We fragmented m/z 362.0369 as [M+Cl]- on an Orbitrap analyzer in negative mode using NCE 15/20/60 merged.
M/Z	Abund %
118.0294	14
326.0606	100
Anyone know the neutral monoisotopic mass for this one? 327.0678
Formulas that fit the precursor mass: C16H13N3O3S (-0.8 ppm), C11H14ClN7OS (+1.8 ppm), C9H13N9OS2 (-2.9 ppm), C16H11ClFN5 (-3.7 ppm), C10H15ClF5NO3 (+4.4 ppm); 40 CHNOPSFCl formulas within 5 ppm
Composition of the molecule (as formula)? C16H13N3O3S
What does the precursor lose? ClH (hydrogen chloride) to 326.0606
Deduced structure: O=C(NCc1ccsc1)c1cc(-c2ccc3c(c2)OCO3)n[nH]1
